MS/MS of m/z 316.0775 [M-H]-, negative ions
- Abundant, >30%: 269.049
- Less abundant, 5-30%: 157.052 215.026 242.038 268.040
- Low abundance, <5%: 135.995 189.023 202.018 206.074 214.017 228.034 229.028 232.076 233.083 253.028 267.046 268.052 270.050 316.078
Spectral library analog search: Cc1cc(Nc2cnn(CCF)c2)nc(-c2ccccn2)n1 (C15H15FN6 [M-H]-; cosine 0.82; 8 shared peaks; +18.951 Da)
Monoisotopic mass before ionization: 317.0844
From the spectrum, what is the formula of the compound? C15H13ClFN5
Can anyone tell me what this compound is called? 2-(3-chlorophenyl)-N-[1-(2-fluoroethyl)-1H-pyrazol-4-yl]pyrimidin-4-amine
Proposed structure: FCCn1cc(Nc2ccnc(-c3cccc(Cl)c3)n2)cn1
Which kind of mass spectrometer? Bruker timsTOF Pro 2
Collision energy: 40 eV
Collision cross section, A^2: 171.7
